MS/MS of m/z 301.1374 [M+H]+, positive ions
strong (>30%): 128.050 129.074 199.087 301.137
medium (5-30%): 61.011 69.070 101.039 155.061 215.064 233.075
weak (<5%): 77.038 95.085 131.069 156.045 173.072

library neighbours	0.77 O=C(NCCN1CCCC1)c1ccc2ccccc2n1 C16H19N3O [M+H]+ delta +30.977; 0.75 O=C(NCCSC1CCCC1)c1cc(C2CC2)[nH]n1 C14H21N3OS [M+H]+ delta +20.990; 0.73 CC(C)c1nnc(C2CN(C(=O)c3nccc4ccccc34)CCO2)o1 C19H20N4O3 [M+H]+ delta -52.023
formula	C17H20N2OS
fragments	215.064 C12H11N2S+, 199.087 C12H11N2O+, 155.061 C10H7N2+, 129.074 C7H13S+, 128.050 C9H6N+
smiles	O=C(NCCSC1CCCC1)c1ccc2ccccc2n1
name	N-[2-(cyclopentylsulfanyl)ethyl]quinoline-2-carboxamide
instrument	Bruker timsTOF Pro 2
collision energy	20/40/60 eV combined
ccs	177.7
